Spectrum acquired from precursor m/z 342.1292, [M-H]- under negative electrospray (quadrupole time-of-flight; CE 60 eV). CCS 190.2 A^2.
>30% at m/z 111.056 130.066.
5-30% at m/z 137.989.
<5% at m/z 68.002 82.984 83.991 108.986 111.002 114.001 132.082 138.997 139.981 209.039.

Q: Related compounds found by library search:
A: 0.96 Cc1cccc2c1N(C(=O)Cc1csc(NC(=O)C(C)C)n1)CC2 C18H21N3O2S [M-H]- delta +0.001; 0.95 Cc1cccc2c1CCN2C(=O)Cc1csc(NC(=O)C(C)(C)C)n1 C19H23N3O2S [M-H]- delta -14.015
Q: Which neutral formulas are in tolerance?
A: C13H24F3N3S2 (+0.3 ppm), C13H16F3N7O (-1.1 ppm), C18H21N3O2S (+3.0 ppm); 60 CHNOPSFCl formulas within 10 ppm
Q: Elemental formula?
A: C18H21N3O2S
Q: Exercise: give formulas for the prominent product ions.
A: 137.989 C5H2N2OS-; 132.082 C9H10N-; 130.066 C9H8N-
Q: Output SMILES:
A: Cc1cccc2c1CCN2C(=O)Cc1csc(NC(=O)C(C)C)n1
